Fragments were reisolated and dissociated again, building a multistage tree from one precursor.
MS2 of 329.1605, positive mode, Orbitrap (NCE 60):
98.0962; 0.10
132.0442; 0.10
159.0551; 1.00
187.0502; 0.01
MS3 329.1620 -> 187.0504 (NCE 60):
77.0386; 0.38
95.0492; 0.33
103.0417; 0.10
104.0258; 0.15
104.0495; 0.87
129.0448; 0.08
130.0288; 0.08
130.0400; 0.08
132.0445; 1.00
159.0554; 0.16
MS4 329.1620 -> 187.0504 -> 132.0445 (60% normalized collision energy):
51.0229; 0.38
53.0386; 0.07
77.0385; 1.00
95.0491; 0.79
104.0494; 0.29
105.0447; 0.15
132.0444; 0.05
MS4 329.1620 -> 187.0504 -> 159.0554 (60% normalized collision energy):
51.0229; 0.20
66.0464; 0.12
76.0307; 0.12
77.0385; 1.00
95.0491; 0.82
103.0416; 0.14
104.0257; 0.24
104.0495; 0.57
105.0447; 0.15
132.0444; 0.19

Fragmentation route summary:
C17H21N4O3+ -(C7H14N2O)-> C10H7N2O2+ -(C2HNO)-> C8H6NO+
C17H21N4O3+ -(C7H14N2O)-> C10H7N2O2+ -(CO)-> C9H7N2O+
- What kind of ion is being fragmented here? [M+H]+
- Which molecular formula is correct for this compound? C17H20N4O3
- Translate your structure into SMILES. NC(=O)C1(NC(=O)Cn2ncc3ccccc3c2=O)CCCCC1
- So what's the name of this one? 1-[2-(1-oxo-1,2-dihydrophthalazin-2-yl)acetamido]cyclohexane-1-carboxamide
